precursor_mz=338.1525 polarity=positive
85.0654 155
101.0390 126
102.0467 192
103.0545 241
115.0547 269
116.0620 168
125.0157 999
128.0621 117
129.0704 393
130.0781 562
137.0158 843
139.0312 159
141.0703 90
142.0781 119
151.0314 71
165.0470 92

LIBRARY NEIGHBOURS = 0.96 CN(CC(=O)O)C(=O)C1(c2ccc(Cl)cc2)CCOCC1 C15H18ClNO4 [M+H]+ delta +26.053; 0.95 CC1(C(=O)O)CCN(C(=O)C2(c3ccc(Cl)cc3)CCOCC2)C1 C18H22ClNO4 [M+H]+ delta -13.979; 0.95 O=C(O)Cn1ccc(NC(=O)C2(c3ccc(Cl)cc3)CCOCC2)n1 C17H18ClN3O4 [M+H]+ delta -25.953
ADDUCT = [M+H]+
CANDIDATE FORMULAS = C17H16FN7 (+0.3 ppm), C14H25FNO5P (-0.6 ppm), C18H24ClNO3 (+2.2 ppm); 49 CHNOPSFCl formulas within 10 ppm
FORMULA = C18H24ClNO3
FRAGMENTS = 137.0158 C8H6Cl+; 130.0781 C10H10+; 125.0157 C7H6Cl+
DIAGNOSTIC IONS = 125.0157 = chlorobenzyl
SMILES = C1CC1(CNC1(c2ccc(Cl)cc2)CCOCC1)CC(=O)OC
NAME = methyl 2-[1-({[4-(4-chlorophenyl)oxan-4-yl]amino}methyl)cyclopropyl]acetate
INSTRUMENT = Bruker timsTOF Pro 2
COLLISION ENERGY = 60 eV
CCS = 178.1
